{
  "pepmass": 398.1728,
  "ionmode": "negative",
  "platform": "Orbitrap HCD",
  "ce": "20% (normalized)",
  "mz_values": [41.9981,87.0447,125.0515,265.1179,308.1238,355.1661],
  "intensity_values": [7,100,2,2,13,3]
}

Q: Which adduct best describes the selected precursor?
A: [M-H]-
Q: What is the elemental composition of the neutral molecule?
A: C18H26FN3O6
Q: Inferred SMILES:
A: CC(C)C(=O)OC1C(COC(=O)C(C)C)OC(n2ccc(N)nc2=O)C1(C)F
Q: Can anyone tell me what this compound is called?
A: Mericitabine
